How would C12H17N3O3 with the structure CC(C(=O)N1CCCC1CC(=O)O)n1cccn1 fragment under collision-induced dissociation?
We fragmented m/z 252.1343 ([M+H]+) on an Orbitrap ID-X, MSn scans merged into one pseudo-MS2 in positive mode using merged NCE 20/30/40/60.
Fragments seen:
67.054 (34) <C5H7+>
68.049 (12) <C4H6N+>
69.045 (8) <C3H5N2+>
70.065 (24) <C4H8N+>
94.065 (32) <C6H8N+>
95.060 (100) <C5H7N2+>
96.081 (9) <C6H10N+>
156.102 (12) <C8H14NO2+>
166.086 (80) <C9H12NO2+>
192.113 (46) <C10H14N3O+>
234.124 (18) <C12H16N3O2+>
252.135 (30) <C12H18N3O3+>
